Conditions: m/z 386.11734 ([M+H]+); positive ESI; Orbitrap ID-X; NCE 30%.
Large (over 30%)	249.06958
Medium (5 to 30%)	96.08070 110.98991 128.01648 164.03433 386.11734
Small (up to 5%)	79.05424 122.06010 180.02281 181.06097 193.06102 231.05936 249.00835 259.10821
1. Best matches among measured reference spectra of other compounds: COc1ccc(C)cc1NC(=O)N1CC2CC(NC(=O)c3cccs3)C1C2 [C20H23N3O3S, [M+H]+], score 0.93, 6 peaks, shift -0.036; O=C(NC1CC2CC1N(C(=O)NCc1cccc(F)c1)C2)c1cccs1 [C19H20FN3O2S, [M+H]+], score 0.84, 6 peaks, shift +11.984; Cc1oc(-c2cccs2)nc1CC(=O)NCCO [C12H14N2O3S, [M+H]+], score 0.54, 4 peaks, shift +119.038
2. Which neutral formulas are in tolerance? C19H19N3O4S (+1.1 ppm), C13H25Cl2N5O2S (-1.4 ppm), C14H14F3N7O3 (-2.5 ppm), C12H22ClFN5O4P (+4.8 ppm), C10H24N7O3PS2 (-4.9 ppm); 68 CHNOPSFCl formulas within 5 ppm
3. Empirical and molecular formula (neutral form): C19H19N3O4S
4. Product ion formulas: 259.10821 C14H15N2O3+, 249.06958 C12H13N2O2S+, 164.03433 C8H6NO3+, 128.01648 C5H6NOS+, 110.98991 C5H3OS+, 96.08070 C6H10N+
5. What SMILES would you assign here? O=C(NC1CC2CC1N(C(=O)Nc1ccc3c(c1)OCO3)C2)c1cccs1
